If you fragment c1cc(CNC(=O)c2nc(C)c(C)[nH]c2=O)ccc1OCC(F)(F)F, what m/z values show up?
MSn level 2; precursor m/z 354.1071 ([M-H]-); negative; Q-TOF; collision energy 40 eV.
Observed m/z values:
96.0456:2 118.0299:8 120.0458:100 122.0487:54 123.0568:50 150.0429:3 151.0516:5 253.0868:7 270.0890:7 271.0975:12 354.1076:18
CCS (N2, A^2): 191.4
